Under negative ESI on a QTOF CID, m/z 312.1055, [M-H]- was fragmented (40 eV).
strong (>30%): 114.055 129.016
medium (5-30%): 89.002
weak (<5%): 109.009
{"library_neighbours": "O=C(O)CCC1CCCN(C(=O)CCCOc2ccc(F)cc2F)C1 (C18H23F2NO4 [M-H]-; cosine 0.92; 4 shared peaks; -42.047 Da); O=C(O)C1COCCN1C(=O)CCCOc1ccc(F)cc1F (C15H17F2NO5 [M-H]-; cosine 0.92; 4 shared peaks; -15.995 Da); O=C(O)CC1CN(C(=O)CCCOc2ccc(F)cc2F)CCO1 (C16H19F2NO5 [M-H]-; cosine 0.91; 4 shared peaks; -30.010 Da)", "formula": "C15H17F2NO4", "fragments": "129.016 C6H3F2O-, 114.055 C5H8NO2-, 89.002 C6HO-", "groups": "carboxylic acid, amide, benzene ring, pyrrolidine, aryl fluoride", "smiles": "O=C(O)C1CCCN1C(=O)CCCOc1ccc(F)cc1F"}
